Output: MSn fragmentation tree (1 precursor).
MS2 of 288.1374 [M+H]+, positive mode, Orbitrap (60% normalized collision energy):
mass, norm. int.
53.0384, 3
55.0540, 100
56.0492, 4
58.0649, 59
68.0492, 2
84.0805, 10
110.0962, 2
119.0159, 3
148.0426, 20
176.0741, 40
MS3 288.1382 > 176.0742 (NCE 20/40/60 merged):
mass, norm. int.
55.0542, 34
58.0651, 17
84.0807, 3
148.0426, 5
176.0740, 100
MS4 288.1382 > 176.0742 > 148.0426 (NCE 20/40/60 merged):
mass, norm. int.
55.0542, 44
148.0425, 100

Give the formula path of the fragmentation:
C12H22N3O3S+ -(C5H8N2O)-> C7H14NO2S+ -(C2H4)-> C5H10NO2S+
{"formula": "C12H21N3O3S", "smiles": "CCCc1nc(CN(CC)C2CCS(=O)(=O)C2)no1"}
